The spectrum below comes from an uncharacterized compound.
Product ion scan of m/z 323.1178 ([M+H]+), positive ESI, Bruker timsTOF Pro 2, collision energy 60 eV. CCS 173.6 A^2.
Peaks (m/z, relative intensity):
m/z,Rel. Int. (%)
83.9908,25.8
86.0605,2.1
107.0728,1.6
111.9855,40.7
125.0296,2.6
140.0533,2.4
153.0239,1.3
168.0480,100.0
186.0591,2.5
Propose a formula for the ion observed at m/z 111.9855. C4H2NOS+. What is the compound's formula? C14H18N4O3S. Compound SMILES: CC(C)(C)c1nc(C(=O)N2CCOCC2c2ncon2)cs1.
